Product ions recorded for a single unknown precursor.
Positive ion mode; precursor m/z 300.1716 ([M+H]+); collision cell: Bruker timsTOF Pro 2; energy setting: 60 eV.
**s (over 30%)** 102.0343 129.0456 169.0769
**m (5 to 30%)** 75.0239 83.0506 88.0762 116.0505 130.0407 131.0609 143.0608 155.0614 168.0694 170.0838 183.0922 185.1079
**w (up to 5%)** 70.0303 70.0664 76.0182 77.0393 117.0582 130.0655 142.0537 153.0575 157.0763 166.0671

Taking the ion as [M+H]+, the neutral mass is 300.1716 - 1.0073 = 299.1643 Da.
Accurate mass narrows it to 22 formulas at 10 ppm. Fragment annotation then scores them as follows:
C17H21N3O2 +3.2 ppm, 100%
C10H18FN9O +8.3 ppm, 70%
C12H19F2N7 -8.9 ppm, 49%
Assigned: C17H21N3O2; ppm error +3.2; rings + double bonds 9.
Observed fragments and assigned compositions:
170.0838 C11H10N2+, loss of C6H12NO2
169.0769 C11H9N2+, loss of C6H13NO2
168.0694 C11H8N2+, loss of C6H14NO2
143.0608 C9H7N2+, loss of C8H15NO2
131.0609 C8H7N2+, loss of C9H15NO2
129.0456 C8H5N2+, loss of C9H17NO2
102.0343 C7H4N+, loss of C10H18N2O2
Each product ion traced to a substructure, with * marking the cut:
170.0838 *C1CN(c2ccc(C#N)cc2)CC1*
169.0769 *C1CN(c2ccc(C#N)cc2)CC1*
168.0694 *C1CN(c2ccc(C#N)cc2)CC1*
143.0608 *CN(C*)c1ccc(C#N)cc1
Candidate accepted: CC1CN(c2ccc(C#N)cc2)CC1C(=O)N1CCOCC1, C17H21N3O2.
